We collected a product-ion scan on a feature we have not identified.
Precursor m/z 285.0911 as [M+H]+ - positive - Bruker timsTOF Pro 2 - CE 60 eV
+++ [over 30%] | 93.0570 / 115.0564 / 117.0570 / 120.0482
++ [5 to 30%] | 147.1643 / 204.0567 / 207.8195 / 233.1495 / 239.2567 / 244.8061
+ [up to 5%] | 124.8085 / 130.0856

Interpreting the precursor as [M+H]+ gives M = 285.0911 - 1.0073, i.e. 284.0838 Da.
For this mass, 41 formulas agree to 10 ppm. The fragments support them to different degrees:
C11H14FN4O2P -0.1 ppm, 87%
C10H10F2N6O2 +1.7 ppm, 87%
C7H11F3N6O3 -2.3 ppm, 87%
C12H16N2O4S +2.6 ppm, 87%
C8H15F2N4O3P -4.1 ppm, 87%
Coverage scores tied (C12H16N2O4S, C10H10F2N6O2); formula set to C12H16N2O4S (+2.6 ppm, RDBE 6).
Product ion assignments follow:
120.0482 C4H10NOS+, loss of C8H7NO3
93.0570 C6H7N+, loss of C6H10NO4S
All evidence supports C12H16N2O4S with the connectivity NC(=O)c1ccc(NS(=O)(=O)CC2CCCO2)cc1.
